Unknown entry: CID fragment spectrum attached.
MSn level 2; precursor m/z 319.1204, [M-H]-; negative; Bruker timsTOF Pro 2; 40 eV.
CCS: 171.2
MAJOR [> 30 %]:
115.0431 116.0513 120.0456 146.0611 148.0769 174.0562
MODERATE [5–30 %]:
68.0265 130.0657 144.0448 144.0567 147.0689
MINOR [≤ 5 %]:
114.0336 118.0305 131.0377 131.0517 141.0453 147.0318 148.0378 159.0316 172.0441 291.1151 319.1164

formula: C18H16N4O2
rdbe: 13
smiles: O=C(c1cccc(-n2ccnn2)c1)N1CCCc2cccc(O)c21
